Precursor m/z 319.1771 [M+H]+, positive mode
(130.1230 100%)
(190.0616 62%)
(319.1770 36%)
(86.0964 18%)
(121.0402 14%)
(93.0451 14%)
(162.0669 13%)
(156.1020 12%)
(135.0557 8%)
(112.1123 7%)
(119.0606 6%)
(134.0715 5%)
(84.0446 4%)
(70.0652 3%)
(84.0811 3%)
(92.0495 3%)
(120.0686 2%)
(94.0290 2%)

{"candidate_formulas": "C16H22N4O3 (+2.0 ppm), C12H26F3N2O2P (+4.5 ppm), C11H23ClN8O (+4.7 ppm), C10H24F2N4O5 (-5.2 ppm), C15H26O7 (+6.2 ppm); 23 CHNOPSFCl formulas within 10 ppm", "formula": "C16H22N4O3", "precursor_ion": "C16H23N4O3+", "smiles": "CCC1CN(C(=O)Nc2cn(C)nc2-c2ccco2)CCCO1", "instrument": "Bruker timsTOF Pro 2", "collision_energy": "stepped 20/40/60 eV", "ccs": "173.4"}
